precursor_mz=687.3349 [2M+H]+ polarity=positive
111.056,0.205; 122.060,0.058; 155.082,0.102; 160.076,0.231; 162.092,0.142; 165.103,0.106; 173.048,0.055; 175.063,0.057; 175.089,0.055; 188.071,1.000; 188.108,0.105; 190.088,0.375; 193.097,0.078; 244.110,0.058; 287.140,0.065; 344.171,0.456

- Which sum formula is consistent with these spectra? C17H21N5O3
- Ion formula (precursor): C34H43N10O6+
- Putative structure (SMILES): COc1ccc(-n2nnc(C(=O)N3CCOC4CNCC43)c2C)cc1
- Record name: 4-[(4aR,7aS)-octahydropyrrolo[3,4-b][1,4]oxazine-4-carbonyl]-1-(4-methoxyphenyl)-5-methyl-1H-1,2,3-triazole
- Instrument: Bruker timsTOF Pro 2
- Energy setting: 60 eV
- CCS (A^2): 264.0
